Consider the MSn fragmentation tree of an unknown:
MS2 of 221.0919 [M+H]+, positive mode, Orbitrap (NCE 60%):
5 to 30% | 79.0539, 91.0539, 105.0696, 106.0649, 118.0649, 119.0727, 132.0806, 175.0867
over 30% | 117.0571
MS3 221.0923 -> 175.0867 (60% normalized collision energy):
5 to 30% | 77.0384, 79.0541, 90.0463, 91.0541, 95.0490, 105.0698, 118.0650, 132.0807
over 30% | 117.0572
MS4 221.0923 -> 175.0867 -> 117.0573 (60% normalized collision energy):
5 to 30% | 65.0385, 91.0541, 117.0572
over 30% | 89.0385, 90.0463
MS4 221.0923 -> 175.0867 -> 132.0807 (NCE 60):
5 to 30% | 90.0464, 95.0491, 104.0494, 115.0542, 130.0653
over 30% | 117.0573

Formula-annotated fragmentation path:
C11H13N2O3+ -(CH2O2)-> C10H11N2O+ -(C2H4NO)-> C8H7N+
C11H13N2O3+ -(CH2O2)-> C10H11N2O+ -(CHNO)-> C9H10N+
1. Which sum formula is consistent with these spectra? C11H12N2O3
2. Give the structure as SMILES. N1(c2cccc(C(=O)O)c2C)CCNC1=O
